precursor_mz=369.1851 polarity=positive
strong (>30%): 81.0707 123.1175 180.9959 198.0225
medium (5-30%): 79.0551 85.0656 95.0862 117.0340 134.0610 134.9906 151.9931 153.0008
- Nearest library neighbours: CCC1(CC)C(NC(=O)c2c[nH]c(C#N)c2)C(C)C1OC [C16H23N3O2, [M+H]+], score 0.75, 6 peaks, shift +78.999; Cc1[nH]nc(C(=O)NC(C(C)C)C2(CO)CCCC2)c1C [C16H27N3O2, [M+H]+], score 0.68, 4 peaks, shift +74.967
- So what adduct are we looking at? [M+H]+
- Possible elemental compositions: C18H28N2O4S (+2.3 ppm), C11H25FN8O3S (+6.5 ppm), C21H22F2N4 (-9.3 ppm), C15H30ClFN4OS (-9.4 ppm); 65 CHNOPSFCl formulas within 10 ppm
- What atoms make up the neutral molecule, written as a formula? C18H28N2O4S
- Best-matching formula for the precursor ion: C18H29N2O4S+
- Degree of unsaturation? 6
- functional_groups: amide, methoxy, sulfonamide, benzene ring
- Identify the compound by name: N-(2,2-diethyl-3-methoxy-4-methylcyclobutyl)-5-methyl-2-sulfamoylbenzamide
- Enter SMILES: CCC1(CC)C(NC(=O)c2cc(C)ccc2S(N)(=O)=O)C(C)C1OC
- Instrument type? Bruker timsTOF Pro 2
- Collision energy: 40 eV
- CCS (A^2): 194.1
